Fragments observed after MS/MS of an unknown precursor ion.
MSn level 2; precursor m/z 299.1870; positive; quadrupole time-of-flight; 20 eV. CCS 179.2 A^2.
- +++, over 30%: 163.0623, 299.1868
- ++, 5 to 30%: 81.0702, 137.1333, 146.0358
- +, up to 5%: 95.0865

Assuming [M+H]+, subtracting the adduct gives 299.1870 - 1.0073 = 298.1797 Da for the neutral.
Mass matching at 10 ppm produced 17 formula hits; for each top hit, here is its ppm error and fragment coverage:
C17H22N4O +1.2 ppm, 99%
C17H30S2 +2.8 ppm, 95%
C16H26O5 +5.7 ppm, 28%
Unlike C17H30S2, C17H22N4O can explain m/z 146.0358, namely as C7H4N3O+.
Going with C17H22N4O here - most fragments fit it, +1.2 ppm off, RDBE 9.
Candidate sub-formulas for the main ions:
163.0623 C7H7N4O+, loss of C10H16
146.0358 C7H4N3O+, loss of C10H19N
137.1333 C10H17+, loss of C7H6N4O
81.0702 C6H9+, loss of C11H14N4O
Structural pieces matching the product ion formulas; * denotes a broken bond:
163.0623 *NC(=O)c1cn2cccnc2n1
146.0358 *C(=O)c1cn2cccnc2n1
137.1333 *C1CC2CCC1(C)C2(C)C
The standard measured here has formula C17H22N4O and structure C1CC2(C)C(NC(=O)c3cn4cccnc4n3)CC1C2(C)C.
